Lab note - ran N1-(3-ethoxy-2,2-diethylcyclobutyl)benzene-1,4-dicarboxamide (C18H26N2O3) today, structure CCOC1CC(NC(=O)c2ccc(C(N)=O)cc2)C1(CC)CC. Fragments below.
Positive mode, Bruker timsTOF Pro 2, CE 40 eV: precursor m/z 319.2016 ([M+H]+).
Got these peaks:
103.0183 222 C7H3O+
109.1017 54 C8H13+
120.0450 155 C7H6NO+
148.0398 999 C8H6NO2+
165.0662 32 C8H9N2O2+
Ion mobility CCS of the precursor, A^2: 182.6
